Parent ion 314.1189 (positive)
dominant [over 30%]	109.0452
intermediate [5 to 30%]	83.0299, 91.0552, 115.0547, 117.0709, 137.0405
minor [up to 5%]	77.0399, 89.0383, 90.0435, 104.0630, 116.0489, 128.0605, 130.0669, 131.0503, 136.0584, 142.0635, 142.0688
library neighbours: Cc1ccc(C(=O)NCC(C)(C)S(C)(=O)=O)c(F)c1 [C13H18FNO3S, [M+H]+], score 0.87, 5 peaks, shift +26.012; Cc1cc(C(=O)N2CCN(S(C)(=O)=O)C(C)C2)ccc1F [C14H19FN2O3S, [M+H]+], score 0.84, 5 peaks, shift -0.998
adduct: [M+H]+
formula: C18H16FNO3
rdbe: 11
smiles: O=C(O)c1ccc2c(c1)CCN(C(=O)c1ccc(CF)cc1)C2
instrument: Bruker timsTOF Pro 2
collision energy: 60 eV
ccs: 245.2
